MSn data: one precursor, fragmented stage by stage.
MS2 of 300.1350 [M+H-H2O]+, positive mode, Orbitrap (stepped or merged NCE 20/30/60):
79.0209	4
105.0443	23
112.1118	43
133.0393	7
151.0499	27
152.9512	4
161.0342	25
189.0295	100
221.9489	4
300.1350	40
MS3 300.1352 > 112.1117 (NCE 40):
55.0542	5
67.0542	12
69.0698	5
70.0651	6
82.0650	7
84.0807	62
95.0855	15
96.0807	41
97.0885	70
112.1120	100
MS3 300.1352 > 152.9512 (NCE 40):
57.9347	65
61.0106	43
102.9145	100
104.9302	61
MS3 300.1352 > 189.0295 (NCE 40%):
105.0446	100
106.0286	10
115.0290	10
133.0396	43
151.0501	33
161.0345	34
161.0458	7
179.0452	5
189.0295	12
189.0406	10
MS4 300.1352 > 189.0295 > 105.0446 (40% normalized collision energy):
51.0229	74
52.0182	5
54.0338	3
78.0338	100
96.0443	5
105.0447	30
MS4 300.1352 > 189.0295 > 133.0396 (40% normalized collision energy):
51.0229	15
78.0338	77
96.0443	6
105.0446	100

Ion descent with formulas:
C16H18N3O3+ -(C9H4N2O3)-> C7H14N+
C16H18N3O3+ -(C7H13N)-> C9H5N2O3+ -(C2O2)-> C7H5N2O+
FORMULA	C16H19N3O4
SMILES	CC(C)(O)C1CCCN1C(=O)c1ccc2[nH]c(=O)c(=O)[nH]c2c1
